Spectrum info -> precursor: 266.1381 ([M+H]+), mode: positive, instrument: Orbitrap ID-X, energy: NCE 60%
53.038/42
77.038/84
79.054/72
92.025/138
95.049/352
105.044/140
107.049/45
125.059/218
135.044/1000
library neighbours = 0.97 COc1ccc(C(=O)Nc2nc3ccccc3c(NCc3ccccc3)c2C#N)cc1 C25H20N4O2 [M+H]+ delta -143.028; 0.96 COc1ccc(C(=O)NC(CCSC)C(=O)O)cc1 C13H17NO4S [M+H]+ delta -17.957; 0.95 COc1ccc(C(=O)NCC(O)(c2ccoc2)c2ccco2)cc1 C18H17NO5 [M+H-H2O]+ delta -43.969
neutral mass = 265.1314
formula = C14H19NO4
smiles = COc1ccc(C(=O)NC(CC(C)C)C(=O)O)cc1
